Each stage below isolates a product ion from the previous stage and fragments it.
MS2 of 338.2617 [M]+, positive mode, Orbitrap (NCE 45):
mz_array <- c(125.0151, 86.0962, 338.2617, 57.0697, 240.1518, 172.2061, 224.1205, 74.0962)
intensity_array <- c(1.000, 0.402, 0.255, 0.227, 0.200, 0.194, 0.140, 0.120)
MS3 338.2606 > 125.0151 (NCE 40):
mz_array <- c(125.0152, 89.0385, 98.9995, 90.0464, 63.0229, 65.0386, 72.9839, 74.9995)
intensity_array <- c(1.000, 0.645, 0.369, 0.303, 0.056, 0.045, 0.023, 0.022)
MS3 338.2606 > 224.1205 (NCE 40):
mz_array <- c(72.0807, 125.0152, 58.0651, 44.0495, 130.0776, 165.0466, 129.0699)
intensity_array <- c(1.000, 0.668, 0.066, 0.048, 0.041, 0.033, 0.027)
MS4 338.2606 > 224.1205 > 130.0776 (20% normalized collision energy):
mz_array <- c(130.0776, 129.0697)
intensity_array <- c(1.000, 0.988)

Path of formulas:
C21H37ClN+ -(C14H31N)-> C7H6Cl+
C21H37ClN+ -(C8H18)-> C13H19ClN+ -(C3H9ClN)-> C10H10+
Composition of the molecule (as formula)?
C21H37ClN+
Into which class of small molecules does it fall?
Phenylbutylamines
Connectivity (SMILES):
C(CC[N+](CC)(CC)CCCCCCC)Cc1ccc(Cl)cc1
Compound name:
Clofilium
